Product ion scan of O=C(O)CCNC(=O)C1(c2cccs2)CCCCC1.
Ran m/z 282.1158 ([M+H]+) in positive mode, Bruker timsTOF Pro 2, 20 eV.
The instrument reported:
#1 mz:97.0112 int:7 C5H5S+
#2 mz:165.0739 int:100 C10H13S+
#3 mz:264.1060 int:5 C14H18NO2S+
#4 mz:282.1166 int:6 C14H20NO3S+
Ion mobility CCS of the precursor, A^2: 162.1
